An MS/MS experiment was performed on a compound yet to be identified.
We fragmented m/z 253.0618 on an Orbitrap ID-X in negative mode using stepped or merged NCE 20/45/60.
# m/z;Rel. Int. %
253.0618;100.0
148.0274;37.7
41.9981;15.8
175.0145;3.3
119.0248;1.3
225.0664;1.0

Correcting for [M-H]-, the parent compound comes out at 253.0618 + 1.0073 = 254.0691 Da.
Accurate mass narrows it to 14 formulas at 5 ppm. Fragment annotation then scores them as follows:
C14H10N2O3 -0.3 ppm, 100%
C6H12ClFN6O2 -1.4 ppm, 98%
C9H11ClN6O +3.1 ppm, 100%
C11H11FN2O4 -4.8 ppm, 98%
Coverage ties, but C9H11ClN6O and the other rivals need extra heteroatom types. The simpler C14H10N2O3 is right (-0.3 ppm; RDBE 11).
Fragment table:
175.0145 C8H3N2O3-, loss of benzene (C6H6)
148.0274 C7H4N2O2-, loss of C7H5O
41.9981 CNO-, loss of C13H9NO2; cyanate
Putative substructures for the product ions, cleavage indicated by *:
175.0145 *C(=O)Nc1ccc2oc(=O)[nH]c2c1
148.0274 *Nc1ccc2oc(=O)[nH]c2c1
Structure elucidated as O=c1[nH]c2cc(NC(=O)c3ccccc3)ccc2o1; its formula is C14H10N2O3.
